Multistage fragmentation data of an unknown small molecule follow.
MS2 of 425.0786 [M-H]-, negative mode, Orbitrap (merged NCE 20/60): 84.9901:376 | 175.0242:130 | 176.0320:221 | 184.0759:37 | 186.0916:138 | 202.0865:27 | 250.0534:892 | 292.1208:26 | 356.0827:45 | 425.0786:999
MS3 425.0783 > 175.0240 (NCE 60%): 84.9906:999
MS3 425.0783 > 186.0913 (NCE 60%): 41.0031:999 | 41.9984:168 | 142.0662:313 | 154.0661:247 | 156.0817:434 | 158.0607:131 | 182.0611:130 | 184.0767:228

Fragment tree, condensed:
C19H16F3N2O4S- -(C7H4F3NO3S)-> C12H12NO-
1. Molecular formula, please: C19H17F3N2O4S
2. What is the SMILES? c1cc(OC(F)(F)F)ccc1NS(=O)(=O)c1cc2c3c(c1)CCC(=O)N3CCC2
